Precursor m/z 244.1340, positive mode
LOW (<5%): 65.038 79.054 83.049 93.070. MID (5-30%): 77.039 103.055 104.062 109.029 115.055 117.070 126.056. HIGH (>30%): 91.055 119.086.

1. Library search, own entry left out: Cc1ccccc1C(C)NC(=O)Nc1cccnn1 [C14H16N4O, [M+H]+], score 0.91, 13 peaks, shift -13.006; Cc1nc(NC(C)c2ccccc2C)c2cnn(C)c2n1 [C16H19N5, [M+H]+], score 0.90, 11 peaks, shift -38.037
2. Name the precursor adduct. [M+H]+
3. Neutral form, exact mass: 243.1259
4. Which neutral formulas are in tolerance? C10H20F3NS (-0.5 ppm), C7H19ClFN5O (+2.1 ppm), C15H17NO2 (+3.3 ppm), C9H19F2NO4 (-6.1 ppm), C10H17F4NO (+8.6 ppm); 10 CHNOPSFCl formulas within 10 ppm
5. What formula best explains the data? C15H17NO2
6. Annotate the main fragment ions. 126.056 C6H8NO2+; 119.086 C9H11+; 91.055 C7H7+
7. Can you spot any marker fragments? 91.055 = benzyl/tropylium, 77.039 = phenyl
8. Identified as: 2-methyl-N-[1-(2-methylphenyl)ethyl]furan-3-carboxamide
9. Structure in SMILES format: Cc1ccccc1C(C)NC(=O)c1ccoc1C
10. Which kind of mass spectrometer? Bruker timsTOF Pro 2
11. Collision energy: 20/40/60 eV combined
12. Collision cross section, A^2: 154.7
